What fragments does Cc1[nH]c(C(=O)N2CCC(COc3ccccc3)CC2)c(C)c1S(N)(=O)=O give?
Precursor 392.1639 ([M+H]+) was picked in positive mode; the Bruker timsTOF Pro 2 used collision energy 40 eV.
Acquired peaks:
77.0395:3 79.0543:3 81.0699:4 98.0967:76 107.0492:11 121.0656:2 133.0650:3 136.0390:3 184.0070:13 192.1390:100 201.0338:37 203.0303:2 327.1690:2
Collision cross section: 196.9
